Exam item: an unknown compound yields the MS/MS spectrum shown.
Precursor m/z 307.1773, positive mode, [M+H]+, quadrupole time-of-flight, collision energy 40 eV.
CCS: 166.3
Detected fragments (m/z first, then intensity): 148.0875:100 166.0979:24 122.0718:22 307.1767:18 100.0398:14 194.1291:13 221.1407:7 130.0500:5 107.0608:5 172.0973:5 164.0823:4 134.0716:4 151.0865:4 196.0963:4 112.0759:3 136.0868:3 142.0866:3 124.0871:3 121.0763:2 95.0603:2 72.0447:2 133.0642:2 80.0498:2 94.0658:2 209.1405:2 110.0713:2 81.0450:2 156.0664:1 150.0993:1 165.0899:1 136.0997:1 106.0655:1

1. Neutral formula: C15H22N4O3
2. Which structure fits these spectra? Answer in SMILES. N(C)(CC1CN(C2CC(C)OC2=O)CCO1)c1cccnn1
